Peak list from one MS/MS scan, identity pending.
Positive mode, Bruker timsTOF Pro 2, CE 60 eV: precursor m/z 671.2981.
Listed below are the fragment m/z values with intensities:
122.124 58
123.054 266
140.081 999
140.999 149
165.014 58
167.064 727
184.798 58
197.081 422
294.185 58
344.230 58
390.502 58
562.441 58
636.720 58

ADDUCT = [2M+H]+
FORMULA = C17H19F2N3O2
SMILES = Cc1cc(CC(=O)NC2(c3ccc(F)cc3F)CCOCC2)n[nH]1
